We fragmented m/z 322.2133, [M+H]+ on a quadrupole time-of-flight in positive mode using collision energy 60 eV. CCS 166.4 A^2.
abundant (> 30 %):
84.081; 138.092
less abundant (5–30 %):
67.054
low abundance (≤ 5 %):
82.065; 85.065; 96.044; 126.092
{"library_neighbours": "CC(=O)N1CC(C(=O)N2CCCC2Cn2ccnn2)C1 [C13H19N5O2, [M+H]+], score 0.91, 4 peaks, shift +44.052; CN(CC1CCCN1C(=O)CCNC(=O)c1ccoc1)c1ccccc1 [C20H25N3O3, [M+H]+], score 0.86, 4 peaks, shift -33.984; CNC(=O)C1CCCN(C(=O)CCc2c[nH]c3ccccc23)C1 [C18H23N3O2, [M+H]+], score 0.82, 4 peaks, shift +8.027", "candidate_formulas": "C17H27N3O3 (+2.4 ppm), C15H29F2N3S (+3.1 ppm), C12H28ClN7O (+5.1 ppm), C17H27F4N (-6.0 ppm); 14 CHNOPSFCl formulas within 10 ppm", "formula": "C17H27N3O3", "precursor_ion": "C17H28N3O3+", "smiles": "Cc1nccn1CC1CCCN1C(=O)CCOC1CCOCC1"}
